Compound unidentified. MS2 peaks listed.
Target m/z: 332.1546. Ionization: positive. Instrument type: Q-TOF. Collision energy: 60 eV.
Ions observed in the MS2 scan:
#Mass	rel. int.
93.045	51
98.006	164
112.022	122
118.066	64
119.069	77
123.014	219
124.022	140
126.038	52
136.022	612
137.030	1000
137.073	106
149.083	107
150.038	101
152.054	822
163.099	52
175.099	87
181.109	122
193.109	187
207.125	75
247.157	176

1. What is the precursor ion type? [M+H]+
2. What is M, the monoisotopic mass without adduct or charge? 331.1467
3. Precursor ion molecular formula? C16H22N5OS+
4. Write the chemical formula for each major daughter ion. 193.109 C9H13N4O+; 152.054 C8H10NS+; 137.030 C7H7NS+; 136.022 C7H6NS+; 123.014 C6H5NS+
5. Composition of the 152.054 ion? C8H10NS+
6. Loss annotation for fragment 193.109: C7H9NS
7. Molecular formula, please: C16H21N5OS
8. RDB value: 9
9. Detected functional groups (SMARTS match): aniline nitrogen; piperidine; morpholine; thiazole; pyrimidine
10. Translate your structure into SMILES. c1nc(N2CCOCC2)cc(N2CCCC(c3nccs3)C2)n1
11. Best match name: 4-{6-[3-(1,3-thiazol-2-yl)piperidin-1-yl]pyrimidin-4-yl}morpholine
